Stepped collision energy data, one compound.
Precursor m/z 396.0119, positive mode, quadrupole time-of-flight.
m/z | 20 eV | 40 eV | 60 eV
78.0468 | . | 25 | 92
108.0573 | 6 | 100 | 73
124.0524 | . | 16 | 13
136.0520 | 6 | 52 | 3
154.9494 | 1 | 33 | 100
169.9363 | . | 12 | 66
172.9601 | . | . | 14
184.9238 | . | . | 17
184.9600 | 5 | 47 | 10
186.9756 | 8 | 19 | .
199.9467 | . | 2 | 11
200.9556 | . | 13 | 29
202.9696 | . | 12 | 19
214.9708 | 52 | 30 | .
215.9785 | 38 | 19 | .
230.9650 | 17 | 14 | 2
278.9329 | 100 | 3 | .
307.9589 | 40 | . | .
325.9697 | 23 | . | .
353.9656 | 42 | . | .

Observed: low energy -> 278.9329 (C8H8BrO4S+) base peak; high energy -> 154.9494 (C6H4Br+) base peak.
Adduct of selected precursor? [M+H]+
Formula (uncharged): C13H18BrNO6S
Compound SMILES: c1c(OC)c(Br)cc(OC)c1S(=O)(=O)N(CC(=O)O)C(C)C
